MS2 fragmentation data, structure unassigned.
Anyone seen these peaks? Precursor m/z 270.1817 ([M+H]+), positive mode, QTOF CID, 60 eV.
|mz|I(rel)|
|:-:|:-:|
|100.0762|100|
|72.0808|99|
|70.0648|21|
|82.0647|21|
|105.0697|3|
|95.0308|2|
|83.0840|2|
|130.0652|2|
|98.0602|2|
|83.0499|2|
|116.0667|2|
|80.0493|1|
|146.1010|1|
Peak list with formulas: 100.0762 C5H10NO+, 82.0647 C5H8N+, 72.0808 C4H10N+, 70.0648 C4H8N+
Composition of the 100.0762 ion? C5H10NO+
m/z 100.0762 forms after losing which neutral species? C8H14N2O2
Diagnostic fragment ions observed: 100.0762 = methylene-morpholinium
Based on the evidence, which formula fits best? C13H23N3O3
Which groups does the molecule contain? amide, urea, morpholine
Q: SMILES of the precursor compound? CC1CN(C(=O)NCC2(C)CCC2)CC(C(N)=O)O1
